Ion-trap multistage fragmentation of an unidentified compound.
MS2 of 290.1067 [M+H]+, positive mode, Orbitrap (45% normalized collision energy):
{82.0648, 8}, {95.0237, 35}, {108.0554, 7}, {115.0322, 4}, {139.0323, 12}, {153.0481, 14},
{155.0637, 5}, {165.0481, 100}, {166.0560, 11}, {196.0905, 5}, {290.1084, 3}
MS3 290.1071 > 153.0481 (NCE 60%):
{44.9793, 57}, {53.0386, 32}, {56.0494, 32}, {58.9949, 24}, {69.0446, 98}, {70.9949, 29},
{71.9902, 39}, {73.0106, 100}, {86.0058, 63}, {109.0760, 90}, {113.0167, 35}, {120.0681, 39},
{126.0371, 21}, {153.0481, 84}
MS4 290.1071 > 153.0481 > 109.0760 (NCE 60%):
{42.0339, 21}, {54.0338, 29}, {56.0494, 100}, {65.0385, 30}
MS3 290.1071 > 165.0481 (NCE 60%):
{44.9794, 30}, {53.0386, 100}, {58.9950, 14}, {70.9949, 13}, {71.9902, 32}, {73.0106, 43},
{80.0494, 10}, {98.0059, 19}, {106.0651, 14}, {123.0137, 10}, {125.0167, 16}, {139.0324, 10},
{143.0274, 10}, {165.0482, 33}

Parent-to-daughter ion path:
C13H16N5OS+ -(C6H7N3O)-> C7H9N2S+ -(CS)-> C6H9N2+
C13H16N5OS+ -(C5H7N3O)-> C8H9N2S+
formula: C13H15N5OS
smiles: Cc1cn2c(CN(C)C(=O)c3cn[nH]c3)c(C)nc2s1
